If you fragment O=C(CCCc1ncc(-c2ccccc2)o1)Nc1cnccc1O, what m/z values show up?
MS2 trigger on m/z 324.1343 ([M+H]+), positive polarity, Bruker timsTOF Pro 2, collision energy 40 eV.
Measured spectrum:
77.0388 121
105.0343 999
111.0561 463
129.0704 178
147.0565 215
158.0974 145
186.0922 942
214.0867 700
